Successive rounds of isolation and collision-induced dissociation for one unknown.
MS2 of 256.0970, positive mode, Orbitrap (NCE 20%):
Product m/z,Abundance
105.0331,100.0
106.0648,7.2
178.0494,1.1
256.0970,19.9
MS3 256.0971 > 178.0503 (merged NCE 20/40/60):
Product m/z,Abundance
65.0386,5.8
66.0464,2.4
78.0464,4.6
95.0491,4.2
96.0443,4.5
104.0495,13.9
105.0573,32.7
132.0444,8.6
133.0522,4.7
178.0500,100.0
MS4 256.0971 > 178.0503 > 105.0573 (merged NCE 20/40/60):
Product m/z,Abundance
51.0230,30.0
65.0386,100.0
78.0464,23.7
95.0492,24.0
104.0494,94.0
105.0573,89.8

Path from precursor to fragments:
C15H14NO3+ -(C6H6)-> C9H8NO3+ -(C2HO3)-> C7H7N+
ADDUCT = [M+H]+
FORMULA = C15H13NO3
CLASS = Carbonyl compounds
SMILES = c1cc2n(c1C(=O)c1ccccc1)CCC2C(=O)O
NAME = Ketorolac
